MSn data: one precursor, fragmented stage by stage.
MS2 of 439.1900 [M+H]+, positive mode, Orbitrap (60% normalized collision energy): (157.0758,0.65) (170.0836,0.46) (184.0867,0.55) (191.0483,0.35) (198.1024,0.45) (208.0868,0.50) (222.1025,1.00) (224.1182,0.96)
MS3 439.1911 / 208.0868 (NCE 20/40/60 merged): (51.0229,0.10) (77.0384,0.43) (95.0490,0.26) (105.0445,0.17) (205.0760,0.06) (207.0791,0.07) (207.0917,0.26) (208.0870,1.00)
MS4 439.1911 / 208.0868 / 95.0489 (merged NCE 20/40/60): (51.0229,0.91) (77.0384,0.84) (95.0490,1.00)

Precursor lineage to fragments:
C22H27N6O2S+, minus C9H17N3O2S gives C13H10N3+
formula: C22H26N6O2S
smiles: CCn1cc(S(=O)(=O)N2CC3CN(c4ccc(-c5ccccc5)nn4)CC3C2)nc1C
